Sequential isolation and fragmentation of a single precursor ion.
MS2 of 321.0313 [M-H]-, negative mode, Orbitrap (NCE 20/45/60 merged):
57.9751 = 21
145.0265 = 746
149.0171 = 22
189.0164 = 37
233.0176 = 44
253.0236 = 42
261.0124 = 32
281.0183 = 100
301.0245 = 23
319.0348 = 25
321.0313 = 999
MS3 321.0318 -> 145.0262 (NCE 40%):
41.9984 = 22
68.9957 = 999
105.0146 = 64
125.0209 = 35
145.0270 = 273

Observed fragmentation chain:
C15H8F3N2OS- -(C8H4N2OS)-> C7H4F3-
1. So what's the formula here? C15H9F3N2OS
2. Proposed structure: c12ccccc1nc(NC(=O)c1ccccc1C(F)(F)F)s2
